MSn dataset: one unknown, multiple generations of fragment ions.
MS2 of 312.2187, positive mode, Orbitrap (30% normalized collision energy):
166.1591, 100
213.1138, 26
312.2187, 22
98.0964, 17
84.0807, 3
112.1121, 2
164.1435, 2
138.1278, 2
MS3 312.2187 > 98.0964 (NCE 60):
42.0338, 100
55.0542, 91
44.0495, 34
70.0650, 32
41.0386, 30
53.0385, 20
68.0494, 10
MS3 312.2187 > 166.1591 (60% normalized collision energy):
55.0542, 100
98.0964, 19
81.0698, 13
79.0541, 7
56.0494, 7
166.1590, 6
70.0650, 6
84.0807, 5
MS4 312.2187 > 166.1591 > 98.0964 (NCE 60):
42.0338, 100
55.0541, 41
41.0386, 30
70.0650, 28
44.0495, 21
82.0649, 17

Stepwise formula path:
C18H26N5+ -(C12H14N4)-> C6H12N+
C18H26N5+ -(C7H6N4)-> C11H20N+ -(C5H8)-> C6H12N+
Q: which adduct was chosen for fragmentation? [M+H]+. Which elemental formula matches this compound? C18H25N5. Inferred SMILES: c1cc2c(NC3CCN(CC4CCCC4)CC3)ncnc2cn1.
